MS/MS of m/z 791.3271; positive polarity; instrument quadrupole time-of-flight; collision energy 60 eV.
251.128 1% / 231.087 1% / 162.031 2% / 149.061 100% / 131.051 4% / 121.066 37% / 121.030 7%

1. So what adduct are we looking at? [2M+H]+
2. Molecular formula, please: C20H21N5O4
3. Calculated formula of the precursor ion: C40H43N10O8+
4. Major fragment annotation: 149.061 C9H9O2+, 131.051 C9H7O+, 121.066 C8H9O+, 121.030 C7H5O2+
5. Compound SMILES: CCOc1ccccc1C(=O)N1CCCC1c1nc(-c2cc(C(N)=O)c[nH]2)no1
